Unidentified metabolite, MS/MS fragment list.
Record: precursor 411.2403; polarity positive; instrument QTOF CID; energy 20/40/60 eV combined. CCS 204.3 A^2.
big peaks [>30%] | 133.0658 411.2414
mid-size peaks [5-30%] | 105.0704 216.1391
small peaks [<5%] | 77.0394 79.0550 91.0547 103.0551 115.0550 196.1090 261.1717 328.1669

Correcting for [M+H]+, the parent compound comes out at 411.2403 - 1.0073 = 410.2330 Da.
Tolerance 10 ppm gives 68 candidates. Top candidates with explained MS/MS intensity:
C20H31FN4O4 +0.2 ppm, 99%
C16H30N10OS +1.3 ppm, 100%
C23H30N4O3 +3.0 ppm, 100%
C18H31ClN8O +5.1 ppm, 100%
C17H31N8O2P +5.5 ppm, 100%
Rather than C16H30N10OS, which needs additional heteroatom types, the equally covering C23H30N4O3 is selected (+3.0 ppm, RDBE 11).
Candidate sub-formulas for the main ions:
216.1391 C14H18NO+, loss of C9H13N3O2
196.1090 C9H14N3O2+, loss of C14H17NO
133.0658 C9H9O+, loss of C14H22N4O2
115.0550 C9H7+, loss of C14H24N4O3
105.0704 C8H9+, loss of C15H22N4O3
Taken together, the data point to 2-[1-(2-ethylbenzoyl)piperidin-3-yl]-5-(4-hydroxypiperidin-1-yl)-2,3-dihydropyridazin-3-one (C23H30N4O3; CCc1ccccc1C(=O)N1CCCC(n2ncc(N3CCC(O)CC3)cc2=O)C1).
